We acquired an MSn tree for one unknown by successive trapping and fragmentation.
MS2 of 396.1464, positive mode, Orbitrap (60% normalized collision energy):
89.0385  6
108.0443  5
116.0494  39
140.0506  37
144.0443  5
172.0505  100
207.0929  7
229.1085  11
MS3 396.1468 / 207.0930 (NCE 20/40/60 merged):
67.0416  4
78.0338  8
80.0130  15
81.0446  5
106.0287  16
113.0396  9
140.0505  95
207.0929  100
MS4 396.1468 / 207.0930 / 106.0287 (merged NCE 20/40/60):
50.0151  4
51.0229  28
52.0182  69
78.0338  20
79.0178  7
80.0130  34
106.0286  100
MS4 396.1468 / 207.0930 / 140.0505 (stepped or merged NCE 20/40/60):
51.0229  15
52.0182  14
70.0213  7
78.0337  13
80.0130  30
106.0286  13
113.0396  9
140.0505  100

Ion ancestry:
C20H19FN5O3+, minus C9H7N3O2 gives C11H12FN2O+, minus C4H5N gives C7H7FNO+
Which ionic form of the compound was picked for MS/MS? [M+H]+. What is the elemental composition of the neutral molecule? C20H18FN5O3. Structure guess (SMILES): COc1ccc(C2=NOC(CNC(=O)c3cn[nH]c3-c3ccncc3)C2)cc1F.
